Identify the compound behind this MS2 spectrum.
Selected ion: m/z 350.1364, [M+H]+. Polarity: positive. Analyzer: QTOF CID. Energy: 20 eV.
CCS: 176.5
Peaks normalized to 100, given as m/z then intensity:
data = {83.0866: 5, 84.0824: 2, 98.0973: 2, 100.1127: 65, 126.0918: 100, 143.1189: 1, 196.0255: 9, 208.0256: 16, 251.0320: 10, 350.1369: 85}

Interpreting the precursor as [M+H]+ gives M = 350.1364 - 1.0073, i.e. 349.1291 Da.
formula_candidates=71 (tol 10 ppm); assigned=C17H23N3OS2; error=+2.5 ppm; rdbe=8
So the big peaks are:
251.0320 C11H11N2OS2+, loss of C6H13N
208.0256 C10H10NS2+, loss of C7H14N2O
196.0255 C9H10NS2+, loss of C8H14N2O
126.0918 C7H12NO+, loss of C10H12N2S2
100.1127 C6H14N+, loss of C11H10N2OS2
83.0866 C6H11+, loss of C11H13N3OS2
Fragment-to-structure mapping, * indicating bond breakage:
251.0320 *C(=O)NCCc1ccc(-c2csc(C)n2)s1
208.0256 *CCc1ccc(-c2csc(C)n2)s1
196.0255 *Cc1ccc(-c2csc(C)n2)s1
126.0918 *C(=O)N1CCCC(C)C1
Everything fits Cc1nc(-c2ccc(CCNC(=O)N3CCCC(C)C3)s2)cs1, a C17H23N3OS2 molecule.
